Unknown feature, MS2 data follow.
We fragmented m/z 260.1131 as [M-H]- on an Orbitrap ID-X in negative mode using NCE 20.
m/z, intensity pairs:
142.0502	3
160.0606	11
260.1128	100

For [M-H]- the neutral molecule weighs 260.1131 + 1.0073 = 261.1204.
Candidate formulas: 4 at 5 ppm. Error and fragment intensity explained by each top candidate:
C10H14F3N5 +0.9 ppm, 0%
C12H20FNO2S +1.9 ppm, 0%
C11H19NO6 -3.3 ppm, 100%
C7H15F4N5O -3.4 ppm, 0%
m/z 160.0606 cannot arise from C10H14F3N5, but from C11H19NO6 it is readily C6H10NO4-.
With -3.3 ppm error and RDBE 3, C11H19NO6 fits the fragments better than the alternatives.
Going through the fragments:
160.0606 C6H10NO4-, loss of a Boc group, as isobutene + CO2 (C5H8O2)
142.0502 C6H8NO3-, loss of C5H10O3
Compound: CC(C)(C)OC(=O)N1CC(CO)OC(C(=O)O)C1; Formula: C11H19NO6
